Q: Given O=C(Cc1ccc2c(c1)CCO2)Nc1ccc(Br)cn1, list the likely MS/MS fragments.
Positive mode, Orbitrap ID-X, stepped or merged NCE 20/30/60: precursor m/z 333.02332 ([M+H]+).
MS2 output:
M/Z|rel_int
133.06455|1000
172.97087|938
333.02296|867
94.05218|146
105.06952|48
173.95491|46
